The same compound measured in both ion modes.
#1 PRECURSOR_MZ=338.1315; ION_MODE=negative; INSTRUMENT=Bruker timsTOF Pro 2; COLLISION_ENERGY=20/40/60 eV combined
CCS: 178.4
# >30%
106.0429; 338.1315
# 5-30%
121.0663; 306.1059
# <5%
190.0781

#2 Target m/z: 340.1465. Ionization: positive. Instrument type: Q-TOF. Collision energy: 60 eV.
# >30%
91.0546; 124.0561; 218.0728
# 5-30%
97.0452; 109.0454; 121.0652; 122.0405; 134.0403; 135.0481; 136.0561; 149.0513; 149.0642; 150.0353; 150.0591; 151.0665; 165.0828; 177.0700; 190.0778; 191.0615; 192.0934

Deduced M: 339.1388 from 338.1315 as [M-H]-; 339.1392 from 340.1465 as [M+H]+.
{"formula": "C19H18FN3O2", "fragments": "from the [M-H]- precursor, 306.1059 C18H13FN3O-; 190.0781 C10H9FN3-; 121.0663 C8H9O-", "smiles": "COc1ccccc1CC(=O)Nc1c(-c2ccc(F)cc2)ncn1C"}
